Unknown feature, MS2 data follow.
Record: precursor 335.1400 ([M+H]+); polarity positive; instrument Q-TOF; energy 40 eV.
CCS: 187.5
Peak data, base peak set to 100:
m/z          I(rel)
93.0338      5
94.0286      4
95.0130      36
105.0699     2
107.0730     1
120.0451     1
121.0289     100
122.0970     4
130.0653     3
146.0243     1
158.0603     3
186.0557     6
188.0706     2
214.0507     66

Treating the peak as [M+H]+ leaves a neutral of 335.1400 - 1.0073 = 334.1327 Da.
We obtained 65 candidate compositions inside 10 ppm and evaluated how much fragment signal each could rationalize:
C17H19FN2O4 -0.5 ppm, 100%
C20H18N2O3 +2.9 ppm, 100%
C10H16F2N8O3 +4.1 ppm, 99%
C15H19ClN6O +5.5 ppm, 100%
Tie-break: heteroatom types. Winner C20H18N2O3 (+2.9 ppm, RDBE 13); runner-up C17H19FN2O4 needs more element kinds.
What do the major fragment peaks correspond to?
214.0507 C12H8NO3+, loss of C8H11N
186.0557 C11H8NO2+, loss of C9H11NO
158.0603 C10H8NO+, loss of C10H11NO2
130.0653 C9H8N+, loss of C11H11NO3
122.0970 C8H12N+, loss of C12H7NO3
95.0130 C5H3O2+, loss of C15H16N2O
94.0286 C5H4NO+, loss of C15H15NO2
Observed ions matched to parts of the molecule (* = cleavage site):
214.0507 *C(=O)c1ccc(NC(=O)c2ccco2)cc1
186.0557 *c1ccc(NC(=O)c2ccco2)cc1
122.0970 *Nc1cc(C)ccc1C
95.0130 *C(=O)c1ccco1
It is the C20H18N2O3 compound drawn as Cc1ccc(C)c(NC(=O)c2ccc(NC(=O)c3ccco3)cc2)c1.
